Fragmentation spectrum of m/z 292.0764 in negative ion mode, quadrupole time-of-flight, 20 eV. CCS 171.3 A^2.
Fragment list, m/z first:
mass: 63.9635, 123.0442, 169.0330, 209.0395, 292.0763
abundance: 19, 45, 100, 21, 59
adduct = [M-H]-
candidate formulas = C13H15N3O3S (+0.9 ppm), C11H20NO4PS (-4.7 ppm), C9H14F2N5O2P (-5.6 ppm), C9H15N3O8 (-7.6 ppm), C10H17Cl2N5O (+9.1 ppm); 43 CHNOPSFCl formulas within 10 ppm
formula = C13H15N3O3S
fragments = 169.0330 C8H9O2S-, 63.9635 O2S-
smiles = Cc1cccc(CS(=O)(=O)Nc2noc(C3CC3)n2)c1
